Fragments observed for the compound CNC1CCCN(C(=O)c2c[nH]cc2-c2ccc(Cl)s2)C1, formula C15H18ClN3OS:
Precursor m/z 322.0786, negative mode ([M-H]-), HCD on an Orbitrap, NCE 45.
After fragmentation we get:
- ABUNDANT (over 30%): 171.9855 [C9H2NOS-]
- LESS ABUNDANT (5 to 30%): 116.9799 / 213.1024
- LOW ABUNDANCE (up to 5%): 143.9907 [C8H2NS-] / 174.0012 [C9H4NOS-] / 201.0122 [C10H5N2OS-] / 203.0278 [C10H7N2OS-] / 237.0899 / 286.1011 [C15H16N3OS-]
